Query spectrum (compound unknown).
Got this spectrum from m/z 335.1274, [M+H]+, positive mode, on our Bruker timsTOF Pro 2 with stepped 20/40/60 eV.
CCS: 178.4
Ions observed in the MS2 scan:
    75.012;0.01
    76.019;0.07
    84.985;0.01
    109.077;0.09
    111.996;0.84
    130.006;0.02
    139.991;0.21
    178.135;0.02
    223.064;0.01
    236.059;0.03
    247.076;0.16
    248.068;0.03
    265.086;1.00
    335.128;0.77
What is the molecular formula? C16H19ClN4O2. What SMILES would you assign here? CC(C)c1nc(C2CCCN(C(=O)c3ccc(Cl)cn3)C2)no1.
